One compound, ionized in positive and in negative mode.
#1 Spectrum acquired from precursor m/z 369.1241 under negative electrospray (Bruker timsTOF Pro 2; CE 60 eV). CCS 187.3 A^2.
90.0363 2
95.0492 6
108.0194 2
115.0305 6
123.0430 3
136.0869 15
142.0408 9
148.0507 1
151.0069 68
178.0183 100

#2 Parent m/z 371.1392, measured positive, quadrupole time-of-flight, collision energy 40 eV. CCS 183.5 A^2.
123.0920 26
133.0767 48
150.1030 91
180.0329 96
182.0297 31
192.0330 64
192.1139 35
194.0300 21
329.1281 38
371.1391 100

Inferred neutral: 370.1314 from 369.1241 as [M-H]-, 370.1319 from 371.1392 as [M+H]+
What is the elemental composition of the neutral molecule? C18H19ClN6O. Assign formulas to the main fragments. from the [M-H]- precursor, 178.0183 C8H5ClN3-, 142.0408 C8H4N3-, 136.0869 C7H10N3-. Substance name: N-{3-[1-(7-chloroquinazolin-4-yl)piperidin-3-yl]-1H-pyrazol-4-yl}acetamide. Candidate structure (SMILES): CC(=O)Nc1c[nH]nc1C1CCCN(c2ncnc3cc(Cl)ccc23)C1.
